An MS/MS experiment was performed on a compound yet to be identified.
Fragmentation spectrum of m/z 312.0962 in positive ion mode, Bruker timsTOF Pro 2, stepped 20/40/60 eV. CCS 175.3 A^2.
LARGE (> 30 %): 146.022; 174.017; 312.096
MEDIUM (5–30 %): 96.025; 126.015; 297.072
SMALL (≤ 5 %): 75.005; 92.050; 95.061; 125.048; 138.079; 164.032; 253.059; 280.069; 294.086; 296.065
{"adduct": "[M+H]+", "formula": "C14H12F3N3O2", "smiles": "COc1ncc(C)cc1NC(=O)c1ccc(C(F)(F)F)nc1"}
